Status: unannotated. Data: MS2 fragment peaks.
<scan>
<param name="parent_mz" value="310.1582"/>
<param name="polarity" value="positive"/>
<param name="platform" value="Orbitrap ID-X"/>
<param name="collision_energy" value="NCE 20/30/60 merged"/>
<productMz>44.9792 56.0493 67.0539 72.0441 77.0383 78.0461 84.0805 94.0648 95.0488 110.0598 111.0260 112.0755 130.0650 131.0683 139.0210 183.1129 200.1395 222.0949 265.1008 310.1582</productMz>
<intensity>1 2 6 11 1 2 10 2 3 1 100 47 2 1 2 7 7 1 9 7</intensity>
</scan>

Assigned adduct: [M+H]+. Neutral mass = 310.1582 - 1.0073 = 309.1509 Da.
Even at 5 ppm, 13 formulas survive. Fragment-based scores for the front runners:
C15H23N3O2S -0.6 ppm, 99%
C8H23N9S2 -2.8 ppm, 67%
C12H24FN3O3S -4.3 ppm, 96%
C8H20FN9OS +4.4 ppm, 95%
Looks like C15H23N3O2S is the answer: fragments fit, -0.6 ppm, RDBE 6.
Working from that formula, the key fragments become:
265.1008 C13H17N2O2S+, loss of dimethylamine or ethylamine (C2H7N)
200.1395 C9H18N3O2+, loss of C6H6S
183.1129 C9H15N2O2+, loss of C6H9NS
112.0755 C6H10NO+, loss of C9H14N2OS
111.0260 C6H7S+, loss of C9H17N3O2
84.0805 C5H10N+, loss of C10H14N2O2S; tetrahydropyridinium (piperidine type)
72.0441 C3H6NO+, loss of C12H18N2OS
The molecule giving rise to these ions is Cc1ccc(CNC(=O)C2CCN(C(=O)N(C)C)CC2)s1 (C15H23N3O2S).
